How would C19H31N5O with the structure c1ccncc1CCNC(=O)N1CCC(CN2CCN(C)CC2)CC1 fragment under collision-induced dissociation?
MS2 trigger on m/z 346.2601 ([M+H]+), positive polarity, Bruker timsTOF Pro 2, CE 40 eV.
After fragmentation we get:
ProductMz,Relative intensity,assignment
98.0843,0.128,C5H10N2+
98.0968,1.000,C6H12N+
106.0657,0.063,C7H8N+
113.1077,0.093,C6H13N2+
126.0918,0.024,C7H12NO+
149.0713,0.078,C8H9N2O+
209.1525,0.023,C11H19N3O+
224.1767,0.158,C12H22N3O+
